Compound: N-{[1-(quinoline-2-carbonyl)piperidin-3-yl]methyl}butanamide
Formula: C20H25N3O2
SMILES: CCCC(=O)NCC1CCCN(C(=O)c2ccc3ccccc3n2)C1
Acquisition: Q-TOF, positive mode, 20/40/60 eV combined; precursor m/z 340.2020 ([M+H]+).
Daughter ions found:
96.082/2.8 <C6H10N+>
98.098/6.4 <C6H12N+>
101.040/2.6
128.050/77.7 <C9H6N+>
146.061/2.0
156.045/6.1 <C10H6NO+>
158.061/6.8 <C10H8NO+>
185.072/3.6 <C11H9N2O+>
252.151/8.1 <C16H18N3+>
253.135/21.6 <C16H17N2O+>
270.161/41.7 <C16H20N3O+>
340.203/100.0 <C20H26N3O2+>
Ion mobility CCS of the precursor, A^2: 179.5
